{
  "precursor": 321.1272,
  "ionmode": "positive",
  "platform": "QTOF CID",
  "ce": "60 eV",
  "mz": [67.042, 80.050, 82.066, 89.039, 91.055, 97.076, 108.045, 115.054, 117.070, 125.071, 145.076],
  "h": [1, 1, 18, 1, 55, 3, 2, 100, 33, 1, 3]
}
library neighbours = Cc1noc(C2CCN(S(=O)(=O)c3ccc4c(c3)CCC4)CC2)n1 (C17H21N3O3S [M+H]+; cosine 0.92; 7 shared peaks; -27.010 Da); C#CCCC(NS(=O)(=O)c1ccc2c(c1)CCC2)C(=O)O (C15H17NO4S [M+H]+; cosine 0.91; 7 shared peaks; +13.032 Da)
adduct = [M+H]+
neutral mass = 320.1195
formula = C16H20N2O3S
precursor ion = C16H21N2O3S+
diagnostic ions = 91.055 = benzyl/tropylium
smiles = Cc1noc(C)c1CCNS(=O)(=O)c1ccc2c(c1)CCC2
